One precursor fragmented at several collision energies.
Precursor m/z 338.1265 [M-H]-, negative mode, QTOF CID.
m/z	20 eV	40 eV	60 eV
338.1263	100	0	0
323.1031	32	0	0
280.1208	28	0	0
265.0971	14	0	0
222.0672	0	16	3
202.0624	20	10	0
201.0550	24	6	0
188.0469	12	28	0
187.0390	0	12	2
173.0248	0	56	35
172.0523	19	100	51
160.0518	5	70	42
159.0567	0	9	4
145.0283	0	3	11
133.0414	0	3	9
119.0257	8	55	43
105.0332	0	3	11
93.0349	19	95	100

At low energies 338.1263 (C17H16N5O3-) dominates the spectrum; 93.0349 (C6H5O-) does so at high energies.
Question: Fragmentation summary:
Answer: 323.1031 C16H13N5O3-, 280.1208 C15H14N5O-, 172.0523 C9H6N3O-, 160.0518 C8H6N3O-, 145.0283 C9H5O2-, 105.0332 C7H5O-, 93.0349 C6H5O-
Question: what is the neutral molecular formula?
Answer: C17H17N5O3
Question: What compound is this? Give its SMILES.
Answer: COc1ccc(NC(=O)COc2ccccc2)cc1-n1nnnc1C
Question: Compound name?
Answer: N-[4-methoxy-3-(5-methyl-1H-1,2,3,4-tetrazol-1-yl)phenyl]-2-phenoxyacetamide
